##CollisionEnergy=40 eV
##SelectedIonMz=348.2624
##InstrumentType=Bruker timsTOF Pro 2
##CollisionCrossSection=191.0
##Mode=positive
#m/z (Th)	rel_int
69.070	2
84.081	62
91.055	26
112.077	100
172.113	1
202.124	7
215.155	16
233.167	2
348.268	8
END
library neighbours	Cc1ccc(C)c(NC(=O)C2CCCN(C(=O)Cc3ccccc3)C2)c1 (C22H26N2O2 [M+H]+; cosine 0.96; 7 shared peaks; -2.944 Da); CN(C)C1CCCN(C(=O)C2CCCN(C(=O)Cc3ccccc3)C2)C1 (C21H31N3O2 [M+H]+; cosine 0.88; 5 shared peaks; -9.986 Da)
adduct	[M+Na]+
formula	C18H35N3O2
precursor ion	C18H35N3NaO2+
fragments	112.077 C6H10NO+, 84.081 C5H10N+
diagnostic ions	84.081 = tetrahydropyridinium (piperidine type)
smiles	CC(C)CC(NC(=O)C1CCN(C(=O)N(C)C)CC1)C(C)(C)C
